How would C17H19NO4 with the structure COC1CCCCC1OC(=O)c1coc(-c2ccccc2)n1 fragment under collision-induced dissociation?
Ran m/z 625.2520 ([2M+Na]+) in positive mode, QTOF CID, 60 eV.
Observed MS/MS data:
{"peakList": [[212.0327, 100, "C10H7NNaO3+"], [324.1206, 22, "C17H19NNaO4+"], [81.0698, 8, "C6H9+"], [168.0438, 3, "C11H6NO+"], [113.0966, 2, "C7H13O+"]]}
Collision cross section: 248.2
